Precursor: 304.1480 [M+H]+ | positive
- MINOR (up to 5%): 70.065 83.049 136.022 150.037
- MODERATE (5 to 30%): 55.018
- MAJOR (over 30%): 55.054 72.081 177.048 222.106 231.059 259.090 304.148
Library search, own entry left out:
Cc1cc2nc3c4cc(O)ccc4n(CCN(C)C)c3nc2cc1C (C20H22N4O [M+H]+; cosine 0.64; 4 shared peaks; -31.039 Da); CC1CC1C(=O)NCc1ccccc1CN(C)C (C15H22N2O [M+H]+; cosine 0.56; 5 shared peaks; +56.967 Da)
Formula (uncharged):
C16H21N3OS
Functional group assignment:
amide, tertiary amine, benzene ring, thiazole
Connectivity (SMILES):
CN(C)CCN(C(=O)C1CCC1)c1nc2ccccc2s1
Which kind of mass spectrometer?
Orbitrap ID-X
Energy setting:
stepped or merged NCE 20/30/60
